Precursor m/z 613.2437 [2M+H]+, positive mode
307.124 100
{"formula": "C16H16F2N2O2", "rdbe": "9", "instrument": "Bruker timsTOF Pro 2", "collision_energy": "20 eV", "ccs": "243.4"}
